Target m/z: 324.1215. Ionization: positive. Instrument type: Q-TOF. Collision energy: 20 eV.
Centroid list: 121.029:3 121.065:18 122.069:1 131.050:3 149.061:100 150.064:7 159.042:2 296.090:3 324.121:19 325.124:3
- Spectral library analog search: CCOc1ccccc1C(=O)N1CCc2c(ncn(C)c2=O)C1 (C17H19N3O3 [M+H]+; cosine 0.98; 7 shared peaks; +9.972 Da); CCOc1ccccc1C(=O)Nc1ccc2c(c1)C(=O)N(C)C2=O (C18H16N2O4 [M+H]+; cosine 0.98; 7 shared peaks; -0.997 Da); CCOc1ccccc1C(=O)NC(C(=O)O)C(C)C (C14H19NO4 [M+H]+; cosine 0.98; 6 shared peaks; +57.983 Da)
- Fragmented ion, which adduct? [M+H]+
- What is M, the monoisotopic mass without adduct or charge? 323.1133
- Formula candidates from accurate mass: C17H16F3NO2 (+2.8 ppm), C11H18F5NO4 (-4.3 ppm), C10H21F4N3S2 (+9.0 ppm); 53 CHNOPSFCl formulas within 10 ppm
- Which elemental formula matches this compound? C17H16F3NO2
- State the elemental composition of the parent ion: C17H17F3NO2+
- Give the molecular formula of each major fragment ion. 296.090 C15H13F3NO2+, 149.061 C9H9O2+, 121.065 C8H9O+
- Any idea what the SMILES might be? CCOc1ccccc1C(=O)NCc1ccc(C(F)(F)F)cc1
- Compound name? 2-ethoxy-N-{[4-(trifluoromethyl)phenyl]methyl}benzamide
